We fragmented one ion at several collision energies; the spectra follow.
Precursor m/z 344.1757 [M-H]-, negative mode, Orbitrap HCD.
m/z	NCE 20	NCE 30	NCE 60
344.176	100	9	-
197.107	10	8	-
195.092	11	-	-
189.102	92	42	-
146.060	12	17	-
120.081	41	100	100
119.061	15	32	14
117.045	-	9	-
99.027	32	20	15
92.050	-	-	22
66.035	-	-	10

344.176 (C22H22N3O-) rules the low-energy spectrum, and 120.081 (C8H10N-) rules the high-energy one.
Based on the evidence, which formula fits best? C22H23N3O
What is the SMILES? Cc1ccc(NC(=O)N2CCn3cccc3C2c2ccccc2)cc1C
